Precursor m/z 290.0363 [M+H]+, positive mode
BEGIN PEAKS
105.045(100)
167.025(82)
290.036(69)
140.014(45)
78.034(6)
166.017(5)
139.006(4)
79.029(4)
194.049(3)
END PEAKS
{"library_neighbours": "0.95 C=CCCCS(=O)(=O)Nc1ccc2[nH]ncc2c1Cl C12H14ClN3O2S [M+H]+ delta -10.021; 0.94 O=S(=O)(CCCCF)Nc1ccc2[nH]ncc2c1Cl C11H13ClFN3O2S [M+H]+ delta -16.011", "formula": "C10H12ClN3O3S", "groups": "methoxy, aniline nitrogen, sulfonamide, benzene ring, pyrazole, aryl chloride", "name": "N-(4-chloro-1H-indazol-5-yl)-2-methoxyethane-1-sulfonamide", "smiles": "COCCS(=O)(=O)Nc1ccc2[nH]ncc2c1Cl", "instrument": "Bruker timsTOF Pro 2", "collision_energy": "stepped 20/40/60 eV", "ccs": "165.7"}
